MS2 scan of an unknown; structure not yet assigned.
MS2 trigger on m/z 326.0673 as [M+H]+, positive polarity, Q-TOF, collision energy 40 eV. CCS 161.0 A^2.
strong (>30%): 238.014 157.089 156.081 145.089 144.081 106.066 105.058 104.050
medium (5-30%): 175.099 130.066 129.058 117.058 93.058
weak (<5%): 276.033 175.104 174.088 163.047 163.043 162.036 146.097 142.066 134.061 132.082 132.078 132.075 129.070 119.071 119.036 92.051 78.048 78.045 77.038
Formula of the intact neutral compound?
C12H14F3NO4S
Molecular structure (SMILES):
O=S(=O)(c1ccccc1NCC1(CO)COC1)C(F)(F)F
